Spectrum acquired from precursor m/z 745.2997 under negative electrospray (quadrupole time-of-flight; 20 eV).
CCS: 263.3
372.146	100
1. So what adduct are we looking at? [2M-H]-
2. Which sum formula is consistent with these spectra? C21H19N5O2
3. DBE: 15
